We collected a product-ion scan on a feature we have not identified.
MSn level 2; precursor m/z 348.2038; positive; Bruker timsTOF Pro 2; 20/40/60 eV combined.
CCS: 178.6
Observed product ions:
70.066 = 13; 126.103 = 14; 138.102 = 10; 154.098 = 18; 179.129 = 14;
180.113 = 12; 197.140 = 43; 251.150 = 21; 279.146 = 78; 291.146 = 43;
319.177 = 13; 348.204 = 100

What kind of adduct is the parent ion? [M+H]+
Anyone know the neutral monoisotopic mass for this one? 347.1957
Precursor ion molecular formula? C17H26N5O3+
Fragmentation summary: 291.146 C14H19N4O3+; 279.146 C13H19N4O3+; 251.150 C12H19N4O2+; 197.140 C9H17N4O+; 154.098 C7H12N3O+
Composition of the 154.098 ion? C7H12N3O+
Q: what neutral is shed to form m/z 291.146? C3H7N
Are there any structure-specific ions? 70.066 = pyrrolinium (proline/pyrrolidine immonium)
Determine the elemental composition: C17H25N5O3
What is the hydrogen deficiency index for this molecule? 8
Contained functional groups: amide; lactam; morpholine
Canonical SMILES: CCCc1n[nH]c(C2CN(C(=O)C3CC(=O)N(C4CC4)C3)CCO2)n1
